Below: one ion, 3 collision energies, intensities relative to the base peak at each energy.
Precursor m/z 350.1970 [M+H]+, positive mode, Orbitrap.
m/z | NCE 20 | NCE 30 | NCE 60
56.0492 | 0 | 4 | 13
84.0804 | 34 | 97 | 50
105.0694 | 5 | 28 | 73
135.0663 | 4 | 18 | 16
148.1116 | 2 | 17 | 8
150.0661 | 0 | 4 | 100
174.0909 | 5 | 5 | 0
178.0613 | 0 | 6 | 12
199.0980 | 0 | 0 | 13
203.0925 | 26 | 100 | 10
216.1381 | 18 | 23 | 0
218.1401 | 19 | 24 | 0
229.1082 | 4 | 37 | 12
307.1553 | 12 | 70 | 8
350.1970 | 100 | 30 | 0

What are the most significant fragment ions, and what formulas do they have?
307.1553 C18H19N4O+; 229.1082 C12H13N4O+; 218.1401 C11H16N5+; 216.1381 C14H18NO+; 199.0980 C11H11N4+; 148.1116 C10H14N+; 135.0663 C6H7N4+; 105.0694 C8H9+
Best-fit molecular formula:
C20H23N5O
Proposed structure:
CC(C(=O)N1CCC(Nc2cccn3ncnc23)CC1)c1ccccc1
Give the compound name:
2-PHENYL-1-[4-({[1,2,4]TRIAZOLO[1,5-A]PYRIDIN-8-YL}AMINO)PIPERIDIN-1-YL]PROPAN-1-ONE
